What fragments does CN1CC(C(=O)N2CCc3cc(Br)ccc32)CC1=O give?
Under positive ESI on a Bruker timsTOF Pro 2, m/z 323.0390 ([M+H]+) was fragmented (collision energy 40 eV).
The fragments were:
intense [over 30%] at m/z 98.060 [C5H8NO+],119.073 [C8H9N+],197.992 [C8H9BrN+].
moderate [5 to 30%] at m/z 70.066 [C4H8N+],117.057 [C8H7N+],145.052 [C9H7NO+],173.085 [C11H11NO+],252.001 [C11H11BrNO+],279.996 [C12H11BrNO2+].
